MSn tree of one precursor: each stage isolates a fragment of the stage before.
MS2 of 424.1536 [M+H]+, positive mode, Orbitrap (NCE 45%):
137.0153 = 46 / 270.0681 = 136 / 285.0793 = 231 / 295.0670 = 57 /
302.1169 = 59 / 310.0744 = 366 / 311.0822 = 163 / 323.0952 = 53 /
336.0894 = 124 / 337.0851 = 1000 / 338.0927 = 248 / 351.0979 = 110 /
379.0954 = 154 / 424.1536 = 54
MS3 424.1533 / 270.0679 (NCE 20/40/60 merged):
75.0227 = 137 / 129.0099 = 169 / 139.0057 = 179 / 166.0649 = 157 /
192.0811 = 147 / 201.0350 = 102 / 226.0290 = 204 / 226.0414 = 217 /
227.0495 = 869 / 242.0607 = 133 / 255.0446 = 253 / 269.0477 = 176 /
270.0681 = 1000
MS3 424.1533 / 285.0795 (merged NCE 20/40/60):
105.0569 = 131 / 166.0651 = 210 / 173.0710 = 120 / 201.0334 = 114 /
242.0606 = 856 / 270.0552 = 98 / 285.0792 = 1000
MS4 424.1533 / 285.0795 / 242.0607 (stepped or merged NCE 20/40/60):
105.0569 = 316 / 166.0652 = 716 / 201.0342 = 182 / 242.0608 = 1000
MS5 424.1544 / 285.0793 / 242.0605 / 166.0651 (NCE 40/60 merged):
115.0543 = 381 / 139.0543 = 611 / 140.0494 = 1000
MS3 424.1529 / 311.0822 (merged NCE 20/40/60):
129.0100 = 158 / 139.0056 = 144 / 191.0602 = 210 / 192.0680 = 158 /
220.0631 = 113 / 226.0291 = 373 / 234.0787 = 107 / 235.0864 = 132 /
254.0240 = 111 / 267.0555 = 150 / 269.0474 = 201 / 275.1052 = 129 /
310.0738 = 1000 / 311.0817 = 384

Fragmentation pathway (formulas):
C22H23ClN5O2+, minus C6H10N4O gives C16H13ClNO+
C22H23ClN5O2+, minus C6H9N3O gives C16H14ClN2O+, minus C2H3O gives C14H11ClN2+
Q: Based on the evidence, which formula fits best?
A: C22H22ClN5O2
Q: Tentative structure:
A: CCNC(=O)CC1N=C(c2ccc(Cl)cc2)c2cc(OC)ccc2-n2c(C)nnc21
